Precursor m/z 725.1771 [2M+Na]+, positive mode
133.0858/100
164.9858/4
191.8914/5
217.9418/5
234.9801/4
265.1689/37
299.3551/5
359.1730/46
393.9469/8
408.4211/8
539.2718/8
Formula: C15H12F3N5O2
Precursor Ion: C30H24F6N10NaO4+
Smiles: Cn1nnc2c(C(=O)NCc3ccc(OC(F)(F)F)cc3)ccnc21
Name: 3-methyl-N-{[4-(trifluoromethoxy)phenyl]methyl}-3H-[1,2,3]triazolo[4,5-b]pyridine-7-carboxamide
Instrument: Bruker timsTOF Pro 2
Collision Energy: 20 eV
Ccs: 267.5
